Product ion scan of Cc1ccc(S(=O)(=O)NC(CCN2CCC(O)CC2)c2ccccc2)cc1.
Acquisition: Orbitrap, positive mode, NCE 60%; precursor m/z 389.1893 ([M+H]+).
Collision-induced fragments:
<peaks>
44.0493(59) (C2H6N+),
53.0383(3) (C4H5+),
70.0648(6) (C4H8N+),
70.9945(3),
71.0487(4) (C4H7O+),
91.0539(4) (C7H7+),
96.0803(8) (C6H10N+),
109.0645(3) (C7H9O+),
114.0909(100) (C6H12NO+),
119.0599(2),
155.0155(3) (C7H7O2S+)
</peaks>
